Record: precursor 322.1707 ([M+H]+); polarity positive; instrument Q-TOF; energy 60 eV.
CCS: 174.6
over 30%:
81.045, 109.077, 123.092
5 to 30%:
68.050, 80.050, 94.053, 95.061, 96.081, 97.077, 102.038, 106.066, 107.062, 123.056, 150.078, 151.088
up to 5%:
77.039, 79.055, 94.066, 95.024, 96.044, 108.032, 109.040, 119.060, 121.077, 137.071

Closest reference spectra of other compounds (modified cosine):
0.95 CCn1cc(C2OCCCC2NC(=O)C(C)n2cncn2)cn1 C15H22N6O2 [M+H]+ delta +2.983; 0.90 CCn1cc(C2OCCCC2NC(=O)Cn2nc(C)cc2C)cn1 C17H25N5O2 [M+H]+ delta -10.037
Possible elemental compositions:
C12H21F6N3 (-1.7 ppm), C15H29ClNO2P (+3.1 ppm), C15H23N5OS (+3.4 ppm), C7H22ClF2N9O (+9.4 ppm); 26 CHNOPSFCl formulas within 10 ppm
Neutral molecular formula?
C15H23N5OS
Exercise: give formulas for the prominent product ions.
151.088 C8H11N2O+; 123.092 C7H11N2+; 109.077 C6H9N2+; 95.061 C5H7N2+; 81.045 C4H5N2+
What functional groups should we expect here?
pyrazole
What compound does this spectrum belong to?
N-[(2R,3S)-2-(1-ethyl-1H-pyrazol-4-yl)oxan-3-yl]-3-(propan-2-yl)-1,2,4-thiadiazol-5-amine
Assigned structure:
CCn1cc(C2OCCCC2Nc2nc(C(C)C)ns2)cn1
